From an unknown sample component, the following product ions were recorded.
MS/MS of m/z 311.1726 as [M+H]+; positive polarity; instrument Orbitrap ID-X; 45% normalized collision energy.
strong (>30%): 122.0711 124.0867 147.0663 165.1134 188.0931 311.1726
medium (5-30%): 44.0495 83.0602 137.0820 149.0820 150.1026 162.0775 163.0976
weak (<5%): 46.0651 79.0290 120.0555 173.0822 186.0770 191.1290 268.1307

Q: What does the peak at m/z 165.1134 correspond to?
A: C8H13N4+
Q: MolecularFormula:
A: C15H18N8
Q: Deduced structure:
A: CN(C)c1ccc(N2CCN(c3nccnc3C#N)CC2)nn1
